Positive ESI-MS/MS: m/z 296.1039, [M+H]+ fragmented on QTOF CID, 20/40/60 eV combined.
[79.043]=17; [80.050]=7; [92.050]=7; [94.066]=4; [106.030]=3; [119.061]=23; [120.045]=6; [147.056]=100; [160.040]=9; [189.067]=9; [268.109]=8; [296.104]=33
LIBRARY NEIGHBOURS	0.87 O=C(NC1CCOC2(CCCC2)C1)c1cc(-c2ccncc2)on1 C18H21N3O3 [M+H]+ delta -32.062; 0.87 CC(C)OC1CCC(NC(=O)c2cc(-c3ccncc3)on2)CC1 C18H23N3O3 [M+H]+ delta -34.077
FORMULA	C16H13N3O3
PRECURSOR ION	C16H14N3O3+
FRAGMENTS	268.109 C15H14N3O2+, 189.067 C10H9N2O2+, 147.056 C8H7N2O+, 120.045 C7H6NO+, 119.061 C7H7N2+, 92.050 C6H6N+, 80.050 C5H6N+, 79.043 C5H5N+
NEUTRAL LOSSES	CO (carbon monoxide) to 268.109
RDBE	12
GROUPS	amide; phenol; benzene ring; pyridine
SMILES	Cc1cccc(O)c1NC(=O)c1cc(-c2ccncc2)on1
